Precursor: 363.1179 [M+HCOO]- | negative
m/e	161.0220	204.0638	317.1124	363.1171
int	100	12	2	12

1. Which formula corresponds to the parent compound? C14H17F3N2O3
2. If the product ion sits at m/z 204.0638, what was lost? C6H9NO4
3. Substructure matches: urea, benzene ring, trifluoromethyl
4. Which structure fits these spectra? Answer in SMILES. O=C(NCCOc1ccc(C(F)(F)F)cc1)NC1CCOC1
5. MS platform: Bruker timsTOF Pro 2
6. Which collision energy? 20 eV
7. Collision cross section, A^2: 185.2
